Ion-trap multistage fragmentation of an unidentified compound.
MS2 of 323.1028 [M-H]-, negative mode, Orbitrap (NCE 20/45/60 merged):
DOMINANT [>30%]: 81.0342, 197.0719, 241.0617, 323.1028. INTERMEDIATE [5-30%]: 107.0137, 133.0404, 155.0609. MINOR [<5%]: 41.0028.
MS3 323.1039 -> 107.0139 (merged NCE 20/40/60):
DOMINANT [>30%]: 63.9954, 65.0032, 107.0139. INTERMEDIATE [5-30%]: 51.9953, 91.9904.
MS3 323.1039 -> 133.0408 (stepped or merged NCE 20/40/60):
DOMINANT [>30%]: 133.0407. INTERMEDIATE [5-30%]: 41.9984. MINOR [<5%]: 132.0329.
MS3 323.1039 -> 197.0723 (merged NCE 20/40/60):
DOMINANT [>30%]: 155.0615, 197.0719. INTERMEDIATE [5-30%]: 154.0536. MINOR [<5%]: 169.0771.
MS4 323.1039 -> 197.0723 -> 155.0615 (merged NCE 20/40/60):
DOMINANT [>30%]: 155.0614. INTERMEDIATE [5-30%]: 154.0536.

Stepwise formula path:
C18H15N2O4- -(C12H12N2O2)-> C6H3O2-
C18H15N2O4- -(C11H10O3)-> C7H5N2O-
C18H15N2O4- -(C6H6O3)-> C12H9N2O- -(C2H2O)-> C10H7N2-
Question: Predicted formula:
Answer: C18H16N2O4
Question: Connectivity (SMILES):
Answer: Cc1ccc(C(=O)Nc2ccccc2NC(=O)c2ccc(C)o2)o1
